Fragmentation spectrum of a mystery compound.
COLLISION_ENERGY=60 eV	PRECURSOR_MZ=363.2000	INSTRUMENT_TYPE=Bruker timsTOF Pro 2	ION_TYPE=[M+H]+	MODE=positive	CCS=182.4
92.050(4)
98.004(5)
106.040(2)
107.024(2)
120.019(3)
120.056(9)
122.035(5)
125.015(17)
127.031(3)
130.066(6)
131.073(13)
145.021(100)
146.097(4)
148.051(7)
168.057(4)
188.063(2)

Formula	C19H24F2N4O
Smiles	C(=O)(c1cnn(CC(C)C)c1C(F)F)N1CCN(C)c2ccccc2C1
